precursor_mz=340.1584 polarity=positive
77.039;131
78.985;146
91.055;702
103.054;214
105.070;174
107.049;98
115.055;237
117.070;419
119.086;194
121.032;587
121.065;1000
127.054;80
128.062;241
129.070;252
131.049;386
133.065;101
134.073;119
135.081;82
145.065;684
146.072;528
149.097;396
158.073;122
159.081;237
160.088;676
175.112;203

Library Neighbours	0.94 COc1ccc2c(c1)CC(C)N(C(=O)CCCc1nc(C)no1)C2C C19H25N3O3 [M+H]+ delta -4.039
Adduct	[M+H]+
Neutral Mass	339.1504
Candidate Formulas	C15H19F2N5O2 (+1.3 ppm), C18H21N5S (-1.9 ppm), C17H25NO4S (+2.0 ppm), C19H27Cl2N (-2.7 ppm), C10H17F4N9 (-9.4 ppm); 42 CHNOPSFCl formulas within 10 ppm
Formula	C17H25NO4S
Fragments	160.088 C11H12O+; 149.097 C10H13O+; 146.072 C10H10O+; 145.065 C10H9O+; 121.065 C8H9O+; 121.032 C4H9O2S+; 117.070 C9H9+; 91.055 C7H7+
Diagnostic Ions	91.055 = benzyl/tropylium
Smiles	COc1ccc2c(c1)CC(C)N(C(=O)CCCS(C)(=O)=O)C2C
Instrument	Bruker timsTOF Pro 2
Collision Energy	60 eV
Ccs	180.5
